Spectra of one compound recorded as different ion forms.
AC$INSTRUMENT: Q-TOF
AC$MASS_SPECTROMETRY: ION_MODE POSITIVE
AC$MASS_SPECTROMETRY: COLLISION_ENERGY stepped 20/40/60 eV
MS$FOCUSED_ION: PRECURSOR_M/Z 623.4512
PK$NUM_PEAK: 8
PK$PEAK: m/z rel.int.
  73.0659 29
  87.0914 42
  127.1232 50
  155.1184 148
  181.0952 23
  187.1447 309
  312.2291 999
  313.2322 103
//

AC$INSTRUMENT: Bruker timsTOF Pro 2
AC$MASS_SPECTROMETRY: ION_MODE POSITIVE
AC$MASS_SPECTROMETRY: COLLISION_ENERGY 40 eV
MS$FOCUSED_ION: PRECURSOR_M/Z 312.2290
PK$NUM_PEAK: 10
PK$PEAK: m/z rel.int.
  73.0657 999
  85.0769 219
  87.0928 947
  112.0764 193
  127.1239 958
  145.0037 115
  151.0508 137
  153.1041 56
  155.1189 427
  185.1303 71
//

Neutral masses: 311.2220 from 623.4512 as [2M+H]+; 311.2217 from 312.2290 as [M+H]+.
{"formula": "C16H29N3O3", "fragments": "from the [2M+H]+ precursor, 312.2291 C16H30N3O3+; 187.1447 C9H19N2O2+; 155.1184 C8H15N2O+; 127.1232 C7H15N2+; 87.0914 C4H11N2+", "smiles": "COC(C)(C)C(=O)N1CCN(C(=O)NC2CCCCC2)CC1"}
